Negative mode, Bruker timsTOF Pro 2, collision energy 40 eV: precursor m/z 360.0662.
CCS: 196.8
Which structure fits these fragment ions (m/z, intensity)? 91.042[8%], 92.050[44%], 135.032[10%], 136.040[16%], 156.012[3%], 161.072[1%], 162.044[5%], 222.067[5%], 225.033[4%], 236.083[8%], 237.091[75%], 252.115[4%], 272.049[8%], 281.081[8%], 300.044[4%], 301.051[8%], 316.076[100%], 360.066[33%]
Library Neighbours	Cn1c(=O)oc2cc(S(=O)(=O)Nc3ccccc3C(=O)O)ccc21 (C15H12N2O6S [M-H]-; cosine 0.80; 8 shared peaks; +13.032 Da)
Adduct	[M-H]-
Formula	C16H15N3O5S
Neutral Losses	CO2 (carbon dioxide) to 316.076
Smiles	n1(C)c(=O)n(C)c2ccc(S(=O)(=O)Nc3ccc(C(=O)O)cc3)cc21
